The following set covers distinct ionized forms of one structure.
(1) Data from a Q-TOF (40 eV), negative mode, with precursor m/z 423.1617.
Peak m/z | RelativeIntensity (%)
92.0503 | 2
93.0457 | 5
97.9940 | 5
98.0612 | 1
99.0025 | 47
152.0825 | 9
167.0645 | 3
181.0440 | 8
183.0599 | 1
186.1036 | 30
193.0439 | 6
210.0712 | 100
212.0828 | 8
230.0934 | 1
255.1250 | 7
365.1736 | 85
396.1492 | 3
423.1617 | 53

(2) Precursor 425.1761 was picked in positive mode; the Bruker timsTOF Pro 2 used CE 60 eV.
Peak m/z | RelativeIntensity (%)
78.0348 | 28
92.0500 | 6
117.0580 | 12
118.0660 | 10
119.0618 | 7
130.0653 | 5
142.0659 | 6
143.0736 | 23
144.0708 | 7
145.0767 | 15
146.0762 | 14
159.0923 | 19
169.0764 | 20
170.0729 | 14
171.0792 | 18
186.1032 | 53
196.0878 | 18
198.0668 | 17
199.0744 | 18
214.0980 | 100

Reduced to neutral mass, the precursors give 424.1690 from 423.1617 as [M-H]-, 424.1688 from 425.1761 as [M+H]+.
Question: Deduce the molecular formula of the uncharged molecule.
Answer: C21H24N6O2S
Question: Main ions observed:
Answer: from the [M+H]+ precursor, 214.0980 C12H12N3O+, 196.0878 C12H10N3+, 186.1032 C11H12N3+, 169.0764 C11H9N2+, 78.0348 C5H4N+
Question: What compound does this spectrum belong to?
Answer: 1-[5-(propan-2-yl)-1-(pyridin-2-yl)-1H-pyrazole-4-carbonyl]-N-(1,3-thiazol-2-yl)piperidine-3-carboxamide
Question: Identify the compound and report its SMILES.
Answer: CC(C)c1c(C(=O)N2CCCC(C(=O)Nc3nccs3)C2)cnn1-c1ccccn1
